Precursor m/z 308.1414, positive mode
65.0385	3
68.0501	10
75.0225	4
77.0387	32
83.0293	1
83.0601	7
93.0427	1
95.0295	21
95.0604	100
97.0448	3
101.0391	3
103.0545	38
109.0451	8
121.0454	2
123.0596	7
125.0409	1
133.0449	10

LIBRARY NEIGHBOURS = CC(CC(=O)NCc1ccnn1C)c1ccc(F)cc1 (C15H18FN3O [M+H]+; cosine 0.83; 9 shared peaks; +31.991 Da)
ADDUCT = [M+H]+
NEUTRAL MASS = 307.1332
FORMULA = C15H18FN3O3
PRECURSOR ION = C15H19FN3O3+
FRAGMENTS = 103.0545 C8H7+; 95.0604 C5H7N2+; 77.0387 C6H5+
SMILES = Cc1cnn(CC(=O)NCC(O)COc2ccc(F)cc2)c1
NAME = N-[3-(4-fluorophenoxy)-2-hydroxypropyl]-2-(4-methyl-1H-pyrazol-1-yl)acetamide
INSTRUMENT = Bruker timsTOF Pro 2
COLLISION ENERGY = 60 eV
CCS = 169.7
